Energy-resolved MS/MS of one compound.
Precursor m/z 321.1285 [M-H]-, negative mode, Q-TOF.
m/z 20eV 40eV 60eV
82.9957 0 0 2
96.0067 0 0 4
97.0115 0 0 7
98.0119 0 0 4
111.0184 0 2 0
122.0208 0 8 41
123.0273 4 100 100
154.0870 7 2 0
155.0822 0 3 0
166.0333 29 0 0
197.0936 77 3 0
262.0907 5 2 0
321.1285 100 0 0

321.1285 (C16H21N2O3S-) dominates at low energy and 123.0273 (C7H7S-) at high energy.
FORMULA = C16H22N2O3S
SMILES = NC(=O)CC(NC(=O)c1sccc1C1CC1)C1CCOCC1
